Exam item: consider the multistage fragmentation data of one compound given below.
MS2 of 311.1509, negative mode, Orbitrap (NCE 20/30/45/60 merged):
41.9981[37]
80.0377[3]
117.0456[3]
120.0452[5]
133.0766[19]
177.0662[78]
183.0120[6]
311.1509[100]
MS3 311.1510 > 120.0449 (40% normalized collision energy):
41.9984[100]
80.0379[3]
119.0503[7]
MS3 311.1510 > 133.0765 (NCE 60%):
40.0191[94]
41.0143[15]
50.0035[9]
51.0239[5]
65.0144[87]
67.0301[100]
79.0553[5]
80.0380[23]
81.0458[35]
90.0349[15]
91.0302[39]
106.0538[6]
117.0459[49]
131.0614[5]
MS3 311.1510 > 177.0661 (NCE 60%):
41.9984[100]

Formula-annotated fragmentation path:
C17H19N4O2- -(C10H13N3O)-> C7H6NO-
C17H19N4O2- -(C9H10N2O2)-> C8H9N2-
C17H19N4O2- -(C8H10N2)-> C9H9N2O2-
The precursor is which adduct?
[M-H]-
Chemical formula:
C17H20N4O2
Resolved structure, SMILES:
CNC(=O)c1cccc(C(=O)N2CCCCC2c2ccn[nH]2)c1
